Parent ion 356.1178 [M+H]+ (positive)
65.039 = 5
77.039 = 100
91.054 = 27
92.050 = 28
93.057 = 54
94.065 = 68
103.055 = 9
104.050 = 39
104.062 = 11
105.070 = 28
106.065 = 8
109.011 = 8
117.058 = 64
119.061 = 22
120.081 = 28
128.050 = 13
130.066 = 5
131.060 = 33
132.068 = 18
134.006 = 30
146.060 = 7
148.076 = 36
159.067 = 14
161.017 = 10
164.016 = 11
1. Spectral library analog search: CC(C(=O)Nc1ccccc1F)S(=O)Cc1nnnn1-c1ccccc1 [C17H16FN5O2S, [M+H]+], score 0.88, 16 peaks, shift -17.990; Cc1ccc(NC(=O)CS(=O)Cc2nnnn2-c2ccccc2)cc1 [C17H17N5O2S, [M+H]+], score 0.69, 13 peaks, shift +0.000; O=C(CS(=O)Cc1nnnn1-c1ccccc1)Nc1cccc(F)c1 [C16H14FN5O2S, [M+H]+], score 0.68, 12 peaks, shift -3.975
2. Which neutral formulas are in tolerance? C17H17N5O2S (+0.6 ppm), C11H20Cl2FN7O (+4.2 ppm), C10H20F3NO9 (+4.2 ppm); 86 CHNOPSFCl formulas within 10 ppm
3. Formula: C17H17N5O2S
4. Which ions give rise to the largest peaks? 117.058 C8H7N+, 94.065 C6H8N+, 77.039 C6H5+
5. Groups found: amide, benzene ring
6. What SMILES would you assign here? CC(C(=O)Nc1ccccc1)S(=O)Cc1nnnn1-c1ccccc1
7. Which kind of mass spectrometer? Bruker timsTOF Pro 2
8. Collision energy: 60 eV
9. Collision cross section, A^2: 177.3
